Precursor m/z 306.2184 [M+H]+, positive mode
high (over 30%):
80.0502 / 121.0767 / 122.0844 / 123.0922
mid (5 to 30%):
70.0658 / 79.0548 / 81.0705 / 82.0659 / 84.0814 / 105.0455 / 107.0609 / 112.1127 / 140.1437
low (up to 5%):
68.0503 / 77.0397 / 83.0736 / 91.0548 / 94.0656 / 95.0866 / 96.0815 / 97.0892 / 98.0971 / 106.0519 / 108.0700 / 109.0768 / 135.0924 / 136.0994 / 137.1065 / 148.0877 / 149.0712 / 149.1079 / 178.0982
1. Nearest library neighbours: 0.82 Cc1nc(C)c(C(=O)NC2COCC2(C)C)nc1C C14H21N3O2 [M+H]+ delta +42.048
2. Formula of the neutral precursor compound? C17H27N3O2
3. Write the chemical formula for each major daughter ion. 122.0844 C7H10N2+, 121.0767 C7H9N2+, 80.0502 C5H6N+
4. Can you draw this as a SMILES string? Cc1nc(C)c(C(=O)N2CCCC2(CO)CC(C)C)nc1C
5. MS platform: Bruker timsTOF Pro 2
6. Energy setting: 60 eV
7. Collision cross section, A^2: 177.2
